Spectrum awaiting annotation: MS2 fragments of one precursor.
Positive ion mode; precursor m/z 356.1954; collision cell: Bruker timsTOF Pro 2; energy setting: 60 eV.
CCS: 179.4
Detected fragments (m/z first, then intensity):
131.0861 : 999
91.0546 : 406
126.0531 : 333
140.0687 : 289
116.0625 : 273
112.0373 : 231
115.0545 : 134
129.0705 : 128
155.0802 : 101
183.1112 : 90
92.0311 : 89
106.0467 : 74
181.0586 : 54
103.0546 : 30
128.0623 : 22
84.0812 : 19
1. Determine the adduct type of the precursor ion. [M+H]+
2. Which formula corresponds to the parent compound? C18H24F3N3O
3. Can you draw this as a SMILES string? O=C(NCc1ccc2c(c1)CCC2)N1CCCN(CC(F)(F)F)CC1
